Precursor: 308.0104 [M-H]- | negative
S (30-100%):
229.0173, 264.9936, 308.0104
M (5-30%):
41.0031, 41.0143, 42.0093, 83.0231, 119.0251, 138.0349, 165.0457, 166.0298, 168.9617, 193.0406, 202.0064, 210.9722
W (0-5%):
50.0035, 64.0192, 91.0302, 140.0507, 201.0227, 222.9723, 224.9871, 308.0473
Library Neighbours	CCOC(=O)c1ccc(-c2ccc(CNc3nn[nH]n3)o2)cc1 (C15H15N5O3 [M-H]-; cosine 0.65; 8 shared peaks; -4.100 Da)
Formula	C12H9Cl2N5O
Groups	benzene ring, furan, aryl chloride
Smiles	Clc1ccc(Cl)c(-c2ccc(CNc3nn[nH]n3)o2)c1
Instrument	Orbitrap ID-X, MSn scans merged into one pseudo-MS2
Collision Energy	NCE 20/30/40/60 merged
